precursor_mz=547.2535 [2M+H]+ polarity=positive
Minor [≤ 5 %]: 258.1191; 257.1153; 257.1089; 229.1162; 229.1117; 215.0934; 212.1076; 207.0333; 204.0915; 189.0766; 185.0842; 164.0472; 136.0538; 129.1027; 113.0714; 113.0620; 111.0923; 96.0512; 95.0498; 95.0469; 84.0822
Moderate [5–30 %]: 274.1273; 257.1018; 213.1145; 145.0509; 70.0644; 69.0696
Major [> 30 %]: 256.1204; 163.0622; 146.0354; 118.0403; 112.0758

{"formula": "C13H15N5O2", "diagnostic_ions": "84.0822 = tetrahydropyridinium (piperidine type)", "smiles": "CC1NC(=O)CCC1NC(=O)c1ccc2nc[nH]c2n1", "instrument": "Bruker timsTOF Pro 2", "collision_energy": "60 eV", "ccs": "224.4"}
